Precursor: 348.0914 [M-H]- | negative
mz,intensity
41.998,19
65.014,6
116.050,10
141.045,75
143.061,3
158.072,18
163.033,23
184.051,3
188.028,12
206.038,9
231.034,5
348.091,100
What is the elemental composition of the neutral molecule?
C18H15N5OS
Fragmentation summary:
188.028 C9H6N3S-; 163.033 C8H7N2S-; 158.072 C9H8N3-; 141.045 C9H5N2-; 41.998 CNO-
Characteristic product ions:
41.998 = cyanate
Can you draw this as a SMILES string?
Cc1ccc(-c2cc(C(=O)NN=Cc3c[nH]c4ccccc34)n[nH]2)s1
Which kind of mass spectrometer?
Orbitrap ID-X
Which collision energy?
stepped or merged NCE 20/45/60
